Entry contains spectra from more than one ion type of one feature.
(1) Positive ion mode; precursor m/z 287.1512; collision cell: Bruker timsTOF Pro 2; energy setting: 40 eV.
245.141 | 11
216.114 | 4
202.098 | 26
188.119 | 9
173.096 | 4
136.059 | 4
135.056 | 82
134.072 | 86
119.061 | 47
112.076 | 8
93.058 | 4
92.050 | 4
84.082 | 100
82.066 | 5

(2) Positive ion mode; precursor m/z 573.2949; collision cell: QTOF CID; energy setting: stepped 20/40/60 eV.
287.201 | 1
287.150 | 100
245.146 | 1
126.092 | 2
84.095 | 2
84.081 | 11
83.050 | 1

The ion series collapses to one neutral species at 286.1439 from 287.1512 as [M+H]+; 286.1438 from 573.2949 as [2M+H]+.
FORMULA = C15H18N4O2
FRAGMENTS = from the [M+H]+ precursor, 202.098 C11H12N3O+, 135.056 C7H7N2O+, 134.072 C7H8N3+, 119.061 C7H7N2+, 84.082 C5H10N+
SMILES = CC(=O)N1CCC(C)(c2nc(-c3ccc(C)nc3)no2)C1
